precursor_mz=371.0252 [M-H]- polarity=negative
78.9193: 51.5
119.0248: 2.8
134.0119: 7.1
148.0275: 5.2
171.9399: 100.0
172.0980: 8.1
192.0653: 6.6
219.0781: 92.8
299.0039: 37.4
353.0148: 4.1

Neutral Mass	372.0321
Formula	C14H17BrN2O5
Groups	carboxylic acid, amide, pyridine, aryl bromide
Smiles	O=C(O)CCN(CC1CCCO1)C(=O)c1c[nH]c(=O)c(Br)c1
Name	3-[1-(5-bromo-6-oxo-1,6-dihydropyridin-3-yl)-N-[(oxolan-2-yl)methyl]formamido]propanoic acid
Instrument	Bruker timsTOF Pro 2
Collision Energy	40 eV
Ccs	178.2
